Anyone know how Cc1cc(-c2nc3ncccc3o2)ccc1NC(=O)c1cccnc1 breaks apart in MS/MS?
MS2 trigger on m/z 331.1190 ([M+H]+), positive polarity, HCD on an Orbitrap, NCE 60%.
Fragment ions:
78.0335:520[C5H4N+] 80.0491:253[C5H6N+] 96.0440:242 106.0284:999[C6H4NO+] 112.0389:452 115.0539:91 143.0489:90 159.0438:333 161.0594:278 189.0908:97 209.0710:132[C13H9N2O+] 220.0870:305 225.0896:233 238.0976:396 252.0768:332[C14H10N3O2+] 331.1190:215[C19H15N4O2+]
